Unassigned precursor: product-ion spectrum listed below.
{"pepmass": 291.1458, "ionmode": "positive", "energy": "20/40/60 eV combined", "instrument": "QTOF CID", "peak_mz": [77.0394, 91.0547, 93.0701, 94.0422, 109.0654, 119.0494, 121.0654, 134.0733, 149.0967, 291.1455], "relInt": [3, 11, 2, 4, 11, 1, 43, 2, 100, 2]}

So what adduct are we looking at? [M+H]+. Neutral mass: 290.1379. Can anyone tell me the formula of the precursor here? C14H19N4O3+. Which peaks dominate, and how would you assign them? 149.0967 C10H13O+; 109.0654 C7H9O+; 91.0547 C7H7+. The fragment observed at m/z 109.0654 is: C7H9O+. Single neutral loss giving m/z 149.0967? C4H6N4O2. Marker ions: 77.0394 = phenyl. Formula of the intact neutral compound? C14H18N4O3. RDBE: 8. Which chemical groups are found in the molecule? amide, methoxy, benzene ring. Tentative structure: COc1ccc(C(C)(C)C(=O)NCc2n[nH]c(=O)[nH]2)cc1.
